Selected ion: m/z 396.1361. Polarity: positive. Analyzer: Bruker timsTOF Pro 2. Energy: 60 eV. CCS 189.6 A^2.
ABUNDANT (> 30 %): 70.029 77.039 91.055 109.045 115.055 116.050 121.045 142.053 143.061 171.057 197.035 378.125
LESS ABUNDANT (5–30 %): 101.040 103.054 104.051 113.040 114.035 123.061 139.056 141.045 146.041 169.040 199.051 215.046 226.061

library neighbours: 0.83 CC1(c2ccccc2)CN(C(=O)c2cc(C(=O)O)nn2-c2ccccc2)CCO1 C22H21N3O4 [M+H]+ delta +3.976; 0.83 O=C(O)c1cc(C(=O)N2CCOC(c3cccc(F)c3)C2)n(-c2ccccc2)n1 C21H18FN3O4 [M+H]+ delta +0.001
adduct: [M+H]+
candidate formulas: C21H18FN3O4 (+1.7 ppm), C14H29ClF2NO3PS (+6.5 ppm), C13H25F4N3O2S2 (-9.1 ppm); 145 CHNOPSFCl formulas within 10 ppm
formula: C21H18FN3O4
diagnostic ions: 109.045 = fluorobenzyl
smiles: O=C(O)c1cc(C(=O)N2CCOC(c3ccccc3F)C2)n(-c2ccccc2)n1
